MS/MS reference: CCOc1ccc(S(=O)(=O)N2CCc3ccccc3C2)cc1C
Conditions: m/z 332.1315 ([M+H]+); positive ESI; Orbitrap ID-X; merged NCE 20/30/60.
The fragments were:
<pre>
332.1318 | 0.181 (C18H22NO3S+)
199.0422 | 1.000 (C9H11O3S+)
153.0908 | 0.128
151.0753 | 0.178
132.0805 | 0.327 (C9H10N+)
125.0151 | 0.041
123.0437 | 0.124
115.0539 | 0.081 (C9H7+)
109.0643 | 0.080 (C7H9O+)
107.0851 | 0.030 (C8H11+)
107.0487 | 0.030 (C7H7O+)
106.0408 | 0.062 (C7H6O+)
105.0693 | 0.095 (C8H9+)
95.0486 | 0.036
91.0538 | 0.415 (C7H7+)
79.0538 | 0.207 (C6H7+)
</pre>
